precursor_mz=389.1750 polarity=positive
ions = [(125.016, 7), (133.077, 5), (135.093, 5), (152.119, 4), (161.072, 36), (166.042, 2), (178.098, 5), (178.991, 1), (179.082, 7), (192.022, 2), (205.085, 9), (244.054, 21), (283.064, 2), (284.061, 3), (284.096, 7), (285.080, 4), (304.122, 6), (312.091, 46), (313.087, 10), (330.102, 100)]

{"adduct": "[M+H]+", "neutral_mass": "388.1666", "formula": "C20H25ClN4O2", "rdbe": "10", "groups": "amide; benzene ring; pyrazole; aryl chloride", "smiles": "c12c(C(=O)NC(C)C)cnn1CCC(CNC(=O)Cc1cccc(Cl)c1)C2", "name": "5-{[2-(3-chlorophenyl)acetamido]methyl}-N-(propan-2-yl)-4H,5H,6H,7H-pyrazolo[1,5-a]pyridine-3-carboxamide", "instrument": "Bruker timsTOF Pro 2", "collision_energy": "40 eV", "ccs": "191.5"}
